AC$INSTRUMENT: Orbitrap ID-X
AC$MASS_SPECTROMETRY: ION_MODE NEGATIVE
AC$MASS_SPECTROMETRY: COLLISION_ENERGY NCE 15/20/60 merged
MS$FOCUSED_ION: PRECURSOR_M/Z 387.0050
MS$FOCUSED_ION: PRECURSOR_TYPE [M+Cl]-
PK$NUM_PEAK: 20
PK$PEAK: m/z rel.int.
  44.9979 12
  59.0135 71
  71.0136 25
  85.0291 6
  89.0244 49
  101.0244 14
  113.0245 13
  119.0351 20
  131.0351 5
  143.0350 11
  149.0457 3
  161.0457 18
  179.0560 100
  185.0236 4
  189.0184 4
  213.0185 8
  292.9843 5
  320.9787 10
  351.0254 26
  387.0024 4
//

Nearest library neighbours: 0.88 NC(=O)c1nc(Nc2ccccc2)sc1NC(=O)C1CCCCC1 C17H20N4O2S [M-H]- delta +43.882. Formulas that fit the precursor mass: C13H14ClFO8 (-1.5 ppm), C16H13ClO7 (+1.8 ppm), C14H15ClF2O4S (+2.4 ppm), C14H9F5O5 (-4.0 ppm); 77 CHNOPSFCl formulas within 5 ppm. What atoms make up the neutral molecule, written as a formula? C16H13ClO7. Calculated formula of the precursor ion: C16H13Cl2O7-. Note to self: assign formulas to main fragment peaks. 213.0185 C12H5O4-, 113.0245 C5H5O3-, 85.0291 C4H5O2-. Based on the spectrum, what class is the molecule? Phenylpropanoids and polyketides > Isocoumarins and derivatives. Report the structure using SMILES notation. COC1=C(Cl)C(C)(O)c2c(oc(=O)c3c(O)cc(OC)cc23)C1=O. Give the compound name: (1R)-2-chloro-1,7-dihydroxy-3,9-dimethoxy-1-methylbenzo[c]chromene-4,6-dione. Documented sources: Rhizopycnis vagum.
